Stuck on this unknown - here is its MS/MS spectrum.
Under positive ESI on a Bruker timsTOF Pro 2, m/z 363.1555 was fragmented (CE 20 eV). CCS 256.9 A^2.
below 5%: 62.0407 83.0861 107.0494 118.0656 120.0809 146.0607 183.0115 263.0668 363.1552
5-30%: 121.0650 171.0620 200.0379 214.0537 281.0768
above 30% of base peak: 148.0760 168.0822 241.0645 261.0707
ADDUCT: [M+H]+
FORMULA: C16H24F2N2O3S
SMILES: CN(C1CCCCC1)S(=O)(=O)NCCc1ccccc1OC(F)F
